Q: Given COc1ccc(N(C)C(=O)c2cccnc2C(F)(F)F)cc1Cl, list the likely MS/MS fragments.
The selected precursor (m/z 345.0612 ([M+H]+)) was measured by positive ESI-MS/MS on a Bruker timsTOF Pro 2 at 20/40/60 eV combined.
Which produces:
<data>
  <pt mz="127.0236" int="14"/>
  <pt mz="144.9860" int="10"/>
  <pt mz="146.0217" int="9" assignment="C6H3F3N+"/>
  <pt mz="155.0173" int="9"/>
  <pt mz="156.0225" int="8"/>
  <pt mz="207.0555" int="12" assignment="C13H7N2O+"/>
  <pt mz="232.0444" int="21"/>
  <pt mz="235.0499" int="13"/>
  <pt mz="243.0928" int="7"/>
  <pt mz="250.0738" int="10"/>
  <pt mz="269.0059" int="10"/>
  <pt mz="284.0287" int="13"/>
  <pt mz="295.0085" int="31" assignment="C13H6ClF2N2O2+"/>
  <pt mz="310.0315" int="13" assignment="C14H9ClF2N2O2+"/>
  <pt mz="325.0554" int="86" assignment="C15H12ClF2N2O2+"/>
  <pt mz="345.0618" int="100" assignment="C15H13ClF3N2O2+"/>
</data>
Collision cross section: 171.0
